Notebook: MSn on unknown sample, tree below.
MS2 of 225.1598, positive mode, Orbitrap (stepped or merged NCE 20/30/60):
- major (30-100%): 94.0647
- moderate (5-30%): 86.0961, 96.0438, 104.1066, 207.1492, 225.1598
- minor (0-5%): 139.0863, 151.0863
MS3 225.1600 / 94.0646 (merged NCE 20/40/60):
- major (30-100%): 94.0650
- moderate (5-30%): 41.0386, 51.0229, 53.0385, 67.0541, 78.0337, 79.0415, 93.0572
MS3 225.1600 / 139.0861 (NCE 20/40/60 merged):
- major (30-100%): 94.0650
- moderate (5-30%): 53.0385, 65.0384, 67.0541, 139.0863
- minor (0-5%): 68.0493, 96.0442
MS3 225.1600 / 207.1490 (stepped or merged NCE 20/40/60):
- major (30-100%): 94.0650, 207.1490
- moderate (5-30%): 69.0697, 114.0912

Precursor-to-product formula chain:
C12H21N2O2+, minus C6H13NO2 gives C6H8N+
C12H21N2O2+, minus C5H10O gives C7H11N2O+
C12H21N2O2+, minus H2O gives C12H19N2O+
1. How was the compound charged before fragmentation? [M+H]+
2. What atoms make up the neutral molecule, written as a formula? C12H20N2O2
3. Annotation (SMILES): CC(C)C(CO)NC(=O)C(C)n1cccc1
